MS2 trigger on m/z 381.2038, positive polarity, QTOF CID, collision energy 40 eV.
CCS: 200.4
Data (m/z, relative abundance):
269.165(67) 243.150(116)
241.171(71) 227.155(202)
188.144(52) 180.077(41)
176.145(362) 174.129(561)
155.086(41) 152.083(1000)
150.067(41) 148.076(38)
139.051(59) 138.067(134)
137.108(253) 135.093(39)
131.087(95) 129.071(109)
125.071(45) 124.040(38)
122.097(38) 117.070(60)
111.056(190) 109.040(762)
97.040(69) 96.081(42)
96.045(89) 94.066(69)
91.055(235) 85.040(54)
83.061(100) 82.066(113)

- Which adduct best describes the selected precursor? [M+H]+
- Elemental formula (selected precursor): C20H25N6O2+
- what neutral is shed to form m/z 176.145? C8H7N5O2
- Deduce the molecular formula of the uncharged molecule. C20H24N6O2
- Groups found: amide, benzene ring, piperidine
- Annotation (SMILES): Cc1nnc(Cn2nnc(C(=O)N3CCC(Cc4ccccc4)CC3)c2C)o1
